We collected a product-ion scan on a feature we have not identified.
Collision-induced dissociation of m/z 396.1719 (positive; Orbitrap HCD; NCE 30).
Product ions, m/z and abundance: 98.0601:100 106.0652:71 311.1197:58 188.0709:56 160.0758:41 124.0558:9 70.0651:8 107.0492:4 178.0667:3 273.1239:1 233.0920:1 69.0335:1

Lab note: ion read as [M+H]+, so M = 396.1719 - 1.0073 = 395.1646 Da.
Within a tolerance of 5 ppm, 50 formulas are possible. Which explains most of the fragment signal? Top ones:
C13H24F2N7O3P 0.0 ppm, 100%
C22H22FN3O3 +0.3 ppm, 100%
C15H22FN9OS -1.5 ppm, 100%
C17H25F4N3OS -2.1 ppm, 100%
C19H23F2N3O4 -2.6 ppm, 100%
Coverage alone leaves C22H22FN3O3 and C19H23F2N3O4 tied. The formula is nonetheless C22H22FN3O3 (+0.3 ppm, RDBE 13).
Fragment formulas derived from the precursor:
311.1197 C18H16FN2O2+, loss of C4H7NO
188.0709 C11H10NO2+, loss of C11H13FN2O
160.0758 C10H10NO+, loss of C12H13FN2O2
106.0652 C7H8N+, loss of C15H15FN2O3
98.0601 C5H8NO+, loss of C17H15FN2O2
Bond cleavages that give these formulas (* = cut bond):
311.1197 *Cc1ccc(NC(=O)C2CC(=O)N(c3ccccc3F)C2)cc1
188.0709 *C(=O)C1CC(=O)N(c2ccccc2*)C1
160.0758 *c1ccccc1N1CC(*)CC1=O
106.0652 *Cc1ccc(N*)cc1
Candidate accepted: O=C(Nc1ccc(CN2CCCC2=O)cc1)C1CC(=O)N(c2ccccc2F)C1, C22H22FN3O3.
